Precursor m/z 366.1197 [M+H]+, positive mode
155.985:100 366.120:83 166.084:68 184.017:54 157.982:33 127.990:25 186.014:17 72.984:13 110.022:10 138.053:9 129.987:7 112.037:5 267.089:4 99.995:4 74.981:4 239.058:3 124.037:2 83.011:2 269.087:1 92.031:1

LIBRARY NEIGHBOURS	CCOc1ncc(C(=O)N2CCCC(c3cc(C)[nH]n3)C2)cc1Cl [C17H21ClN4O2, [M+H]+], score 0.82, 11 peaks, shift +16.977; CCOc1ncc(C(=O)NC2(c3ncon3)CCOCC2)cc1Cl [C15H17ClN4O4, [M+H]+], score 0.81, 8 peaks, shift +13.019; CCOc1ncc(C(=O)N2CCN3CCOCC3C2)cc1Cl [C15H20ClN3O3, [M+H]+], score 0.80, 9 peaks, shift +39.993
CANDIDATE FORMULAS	C15H19ClF3N3O2 (+1.7 ppm), C11H21F2NO10 (-2.5 ppm), C16H20N3O5P (-4.5 ppm), C18H20FNO4S (+7.4 ppm), C12H23ClF3N3O2S (-7.5 ppm); 102 CHNOPSFCl formulas within 10 ppm
FORMULA	C15H19ClF3N3O2
FRAGMENTS	184.017 C8H7ClNO2+, 166.084 C7H11F3N+, 155.985 C6H3ClNO2+, 127.990 C5H3ClNO+, 110.022 C3H3F3N+
SMILES	CCOc1ncc(C(=O)NC2CCCN(CC(F)(F)F)C2)cc1Cl
INSTRUMENT	Bruker timsTOF Pro 2
COLLISION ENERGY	stepped 20/40/60 eV
CCS	184.7
